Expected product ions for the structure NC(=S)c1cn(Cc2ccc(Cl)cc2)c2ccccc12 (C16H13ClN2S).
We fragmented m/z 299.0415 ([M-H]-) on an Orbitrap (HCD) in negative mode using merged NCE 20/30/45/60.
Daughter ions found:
STRONG, above 30% of base peak: [141.0450 / 299.0404]
MEDIUM, 5-30%: [265.0526 / 57.9751 / 174.0248]
